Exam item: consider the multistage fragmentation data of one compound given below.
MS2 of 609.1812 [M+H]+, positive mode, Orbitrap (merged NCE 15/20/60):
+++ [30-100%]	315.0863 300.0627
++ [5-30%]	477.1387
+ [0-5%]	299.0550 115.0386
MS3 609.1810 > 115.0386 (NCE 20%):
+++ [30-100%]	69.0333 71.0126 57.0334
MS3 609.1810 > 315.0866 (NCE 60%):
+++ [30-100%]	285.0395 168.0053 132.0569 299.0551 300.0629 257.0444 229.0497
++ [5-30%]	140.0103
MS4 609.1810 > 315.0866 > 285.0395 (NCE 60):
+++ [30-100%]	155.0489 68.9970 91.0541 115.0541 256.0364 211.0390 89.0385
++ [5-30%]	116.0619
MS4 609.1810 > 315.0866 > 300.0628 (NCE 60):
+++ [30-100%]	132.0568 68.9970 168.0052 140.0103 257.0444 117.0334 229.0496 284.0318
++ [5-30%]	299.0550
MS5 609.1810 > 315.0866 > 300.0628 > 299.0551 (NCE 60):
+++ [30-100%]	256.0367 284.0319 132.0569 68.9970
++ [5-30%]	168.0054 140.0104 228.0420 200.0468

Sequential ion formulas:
C28H33O15+ -(C23H26O12)-> C5H7O3+
C28H33O15+ -(C11H18O9)-> C17H15O6+ -(C2H6)-> C15H9O6+
C28H33O15+ -(C11H18O9)-> C17H15O6+ -(CH3)-> C16H12O6+ -(H)-> C16H11O6+
Best-fit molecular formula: C28H32O15. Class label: Phenylpropanoids and polyketides > Isoflavonoids. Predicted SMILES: O(CC1OC(Oc2cc3occ(-c4ccc(OC)cc4)c(=O)c3c(O)c2OC)C(O)C(O)C1O)C1OCC(O)C(O)C1O. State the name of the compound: Kakkalide.
